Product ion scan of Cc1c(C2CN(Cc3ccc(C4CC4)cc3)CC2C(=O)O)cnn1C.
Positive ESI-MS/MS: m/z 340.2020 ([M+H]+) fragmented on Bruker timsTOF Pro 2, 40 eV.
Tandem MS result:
Peak m/z & RA & ion \\
91.055 & 23 & C7H7+ \\
115.055 & 5 & C9H7+ \\
116.063 & 12 & C9H8+ \\
129.071 & 7 & C10H9+ \\
131.086 & 100 & C10H11+ \\
